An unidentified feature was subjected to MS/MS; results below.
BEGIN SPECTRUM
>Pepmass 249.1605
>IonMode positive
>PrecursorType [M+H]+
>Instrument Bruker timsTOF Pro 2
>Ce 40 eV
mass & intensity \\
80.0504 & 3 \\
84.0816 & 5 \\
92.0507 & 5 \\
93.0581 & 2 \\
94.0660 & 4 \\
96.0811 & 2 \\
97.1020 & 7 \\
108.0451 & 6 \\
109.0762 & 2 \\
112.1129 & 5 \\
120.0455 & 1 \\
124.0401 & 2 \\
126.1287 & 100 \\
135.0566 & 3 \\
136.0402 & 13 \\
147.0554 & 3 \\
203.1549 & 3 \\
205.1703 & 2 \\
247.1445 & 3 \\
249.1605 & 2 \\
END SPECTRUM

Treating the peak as [M+H]+ leaves a neutral of 249.1605 - 1.0073 = 248.1532 Da.
7 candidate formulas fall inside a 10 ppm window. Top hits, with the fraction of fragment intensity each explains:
C7H20N8S +0.2 ppm, 29%
C11H21FN2O3 -1.6 ppm, 77%
C14H20N2O2 +3.0 ppm, 100%
C9H21ClN6 +6.5 ppm, 86%
C7H17FN8O +9.2 ppm, 32%
m/z 203.1549: C13H19N2+ (C14H20N2O2); unassigned (C9H21ClN6).
Going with C14H20N2O2 here - most fragments fit it, +3.0 ppm off, RDBE 6.
Given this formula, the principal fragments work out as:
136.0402 C7H6NO2+, loss of C7H15N
126.1287 C8H16N+, loss of C6H5NO2
112.1129 C7H14N+, loss of C7H7NO2
108.0451 C6H6NO+, loss of C8H15NO
97.1020 C7H13+, loss of C7H8N2O2
92.0507 C6H6N+, loss of C8H15NO2
84.0816 C5H10N+, loss of C9H11NO2
Structural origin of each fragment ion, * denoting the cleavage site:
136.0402 *Cc1ncccc1C(=O)O
126.1287 *CN1CC(C)(C)CC1C
112.1129 *N1CC(C)(C)CC1C
108.0451 *C(=O)c1cccnc1*
Result: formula C14H20N2O2, SMILES CC1CC(C)(C)CN1Cc1ncccc1C(=O)O
